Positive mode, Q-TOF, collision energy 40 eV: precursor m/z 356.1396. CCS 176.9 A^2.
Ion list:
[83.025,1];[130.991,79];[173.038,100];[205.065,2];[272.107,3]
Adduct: [M+H]+
Possible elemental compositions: C14H21N5O4S (+2.5 ppm), C10H20F2N7O3P (-2.8 ppm), C15H22N3O5P (+7.4 ppm); 72 CHNOPSFCl formulas within 10 ppm
What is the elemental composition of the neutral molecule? C14H21N5O4S
Which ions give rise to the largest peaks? 173.038 C6H9N2O2S+; 130.991 C3H3N2O2S+
For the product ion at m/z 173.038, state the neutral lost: C8H13N3O2
Identify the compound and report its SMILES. COC1CC(c2nc(C)no2)N(S(=O)(=O)c2cnn(C(C)C)c2)C1
